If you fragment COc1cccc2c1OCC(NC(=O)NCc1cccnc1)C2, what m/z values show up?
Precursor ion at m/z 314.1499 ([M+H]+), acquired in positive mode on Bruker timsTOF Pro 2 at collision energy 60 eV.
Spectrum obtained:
147.045:8[C9H7O2+] 137.060:5[C8H9O2+] 135.056:100[C7H7N2O+] 131.050:4[C9H7O+] 122.037:6 107.058:6 105.071:7[C8H9+] 103.055:31[C8H7+] 93.058:84[C6H7N+] 92.051:20[C6H6N+] 91.055:8[C7H7+] 80.051:6[C5H6N+] 79.055:6[C6H7+] 77.039:10[C6H5+]
